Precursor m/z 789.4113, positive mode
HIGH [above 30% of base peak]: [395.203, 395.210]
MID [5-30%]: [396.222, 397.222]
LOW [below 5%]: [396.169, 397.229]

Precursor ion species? [2M+H]+
Exact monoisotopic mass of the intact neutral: 394.2005
Formula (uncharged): C22H26N4O3
Write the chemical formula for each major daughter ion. 395.210 C22H27N4O3+
Instrument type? Bruker timsTOF Pro 2
Collision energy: 20 eV
CCS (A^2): 288.9
